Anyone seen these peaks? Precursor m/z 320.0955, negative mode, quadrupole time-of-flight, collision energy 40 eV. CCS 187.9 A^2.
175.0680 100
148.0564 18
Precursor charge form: [M-H]-
Elemental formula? C17H12FN5O
Connectivity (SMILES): Cc1cn(-c2ccc(F)cc2)nc1C(=O)Nc1ccncc1C#N
